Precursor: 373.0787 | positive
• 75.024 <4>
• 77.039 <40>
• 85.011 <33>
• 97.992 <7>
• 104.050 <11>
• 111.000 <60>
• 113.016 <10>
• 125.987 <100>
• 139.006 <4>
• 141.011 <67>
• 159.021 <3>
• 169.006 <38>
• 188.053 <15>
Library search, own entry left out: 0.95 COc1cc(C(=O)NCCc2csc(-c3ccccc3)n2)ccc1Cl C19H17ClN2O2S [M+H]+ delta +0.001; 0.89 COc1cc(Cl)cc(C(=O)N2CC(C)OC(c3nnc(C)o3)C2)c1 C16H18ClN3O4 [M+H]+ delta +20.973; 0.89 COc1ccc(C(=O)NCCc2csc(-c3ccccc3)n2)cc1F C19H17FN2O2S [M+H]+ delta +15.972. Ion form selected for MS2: [M+H]+. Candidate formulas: C23H14FO2P (-0.3 ppm), C19H14ClF5 (+2.7 ppm), C19H17ClN2O2S (+4.0 ppm), C17H13FN4O3S (+5.9 ppm); 172 CHNOPSFCl formulas within 10 ppm. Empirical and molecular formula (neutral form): C19H17ClN2O2S. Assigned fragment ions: 188.053 C11H10NS+, 141.011 C7H6ClO+, 125.987 C6H3ClO+, 111.000 C6H4Cl+, 77.039 C6H5+. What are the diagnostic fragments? 77.039 = phenyl. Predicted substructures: amide; methoxy; benzene ring; thiazole; aryl chloride. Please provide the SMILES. COc1cc(Cl)cc(C(=O)NCCc2csc(-c3ccccc3)n2)c1. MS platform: Bruker timsTOF Pro 2. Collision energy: 60 eV. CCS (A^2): 190.2.
